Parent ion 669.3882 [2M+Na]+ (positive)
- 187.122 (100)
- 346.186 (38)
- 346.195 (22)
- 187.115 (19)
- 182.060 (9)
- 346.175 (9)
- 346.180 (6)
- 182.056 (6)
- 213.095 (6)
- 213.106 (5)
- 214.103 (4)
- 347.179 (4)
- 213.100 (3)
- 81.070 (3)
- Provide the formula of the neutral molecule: C20H25N3O
- Proposed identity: 3-(2,3-dihydro-1H-inden-2-yl)-1-[2-methyl-1-(3-methylpyridin-2-yl)propyl]urea
- Molecular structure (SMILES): Cc1cccnc1C(NC(=O)NC1Cc2ccccc2C1)C(C)C
- Instrument: Bruker timsTOF Pro 2
- Collision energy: 60 eV
- Collision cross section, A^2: 263.0
